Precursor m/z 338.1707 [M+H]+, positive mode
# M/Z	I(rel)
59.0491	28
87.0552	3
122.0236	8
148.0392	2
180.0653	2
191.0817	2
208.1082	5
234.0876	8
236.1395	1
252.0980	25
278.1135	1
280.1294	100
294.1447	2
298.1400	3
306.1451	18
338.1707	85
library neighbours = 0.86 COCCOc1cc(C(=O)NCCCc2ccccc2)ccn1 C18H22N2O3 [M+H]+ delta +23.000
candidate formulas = C16H23N3O5 (-1.0 ppm), C17H27N3S2 (-3.6 ppm), C9H20F5N7O (-4.5 ppm), C17H19N7O (-5.0 ppm); 17 CHNOPSFCl formulas within 5 ppm
formula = C16H23N3O5
precursor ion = C16H24N3O5+
fragments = 280.1294 C13H18N3O4+, 252.0980 C11H14N3O4+, 59.0491 C3H7O+
smiles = CCOC(=O)N1CCN(C(=O)c2ccnc(OCCOC)c2)CC1
instrument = Orbitrap ID-X
collision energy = 20% (normalized)
